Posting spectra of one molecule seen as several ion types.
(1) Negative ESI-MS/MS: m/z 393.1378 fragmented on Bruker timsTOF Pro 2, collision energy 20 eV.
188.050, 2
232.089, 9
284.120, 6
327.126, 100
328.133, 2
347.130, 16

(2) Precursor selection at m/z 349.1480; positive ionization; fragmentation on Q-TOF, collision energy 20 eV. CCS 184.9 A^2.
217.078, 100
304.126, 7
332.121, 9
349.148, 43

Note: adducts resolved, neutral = 348.1396 from 393.1378 as [M+HCOO]-; 348.1407 from 349.1480 as [M+H]+.
Formula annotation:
C17H18F2N4O2
Main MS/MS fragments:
from the [M+HCOO]- precursor, 347.130 C17H17F2N4O2-; 327.126 C17H16FN4O2-; 284.120 C16H15FN3O-; 232.089 C12H11FN3O-
Enter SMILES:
Cc1cc(C)n(-c2ccc(C(=O)N3CC(F)CC3C(N)=O)cc2F)n1
